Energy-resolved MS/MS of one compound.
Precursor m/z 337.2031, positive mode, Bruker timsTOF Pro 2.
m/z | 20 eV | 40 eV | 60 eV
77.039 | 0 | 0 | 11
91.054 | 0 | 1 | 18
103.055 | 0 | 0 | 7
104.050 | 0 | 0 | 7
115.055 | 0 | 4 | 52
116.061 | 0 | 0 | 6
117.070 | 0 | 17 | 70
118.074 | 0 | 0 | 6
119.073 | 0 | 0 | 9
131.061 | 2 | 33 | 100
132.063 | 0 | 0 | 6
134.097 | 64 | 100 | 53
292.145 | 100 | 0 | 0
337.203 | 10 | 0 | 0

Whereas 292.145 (C18H18N3O+) is the most intense fragment under gentle conditions, 131.061 (C8H7N2+) prevails under harsh ones.
What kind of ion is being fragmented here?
[M+H]+
Major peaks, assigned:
292.145 C18H18N3O+; 134.097 C9H12N+; 131.061 C8H7N2+; 117.070 C9H9+; 115.055 C9H7+; 91.054 C7H7+; 77.039 C6H5+
Formula:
C20H24N4O
Structural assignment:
CC(NC(=O)Cc1ccc2cn[nH]c2c1)C(c1ccccc1)N(C)C
